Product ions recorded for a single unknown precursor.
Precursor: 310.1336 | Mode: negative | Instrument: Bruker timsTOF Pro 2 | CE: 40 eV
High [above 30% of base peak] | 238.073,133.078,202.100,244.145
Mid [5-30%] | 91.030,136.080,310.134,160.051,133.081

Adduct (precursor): [M-H]-. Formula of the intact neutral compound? C15H22ClN3O2. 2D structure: CCC(CO)Nc1ncc(C(=O)NC2CCCC2)cc1Cl.
